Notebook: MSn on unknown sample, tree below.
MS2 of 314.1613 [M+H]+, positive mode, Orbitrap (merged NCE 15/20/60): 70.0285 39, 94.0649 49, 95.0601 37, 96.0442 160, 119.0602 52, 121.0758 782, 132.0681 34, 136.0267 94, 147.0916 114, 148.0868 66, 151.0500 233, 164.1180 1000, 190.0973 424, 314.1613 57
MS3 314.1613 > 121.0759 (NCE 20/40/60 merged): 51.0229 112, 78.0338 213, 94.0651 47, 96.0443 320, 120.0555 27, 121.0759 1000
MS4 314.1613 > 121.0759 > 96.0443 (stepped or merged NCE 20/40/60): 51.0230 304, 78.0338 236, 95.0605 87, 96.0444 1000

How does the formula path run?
C16H20N5O2+ -(C9H11N3O2)-> C7H9N2+
- Composition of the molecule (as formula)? C16H19N5O2
- Annotation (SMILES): n1cccc(NC(=O)N2CCN(c3ccccn3)CC2)c1OC
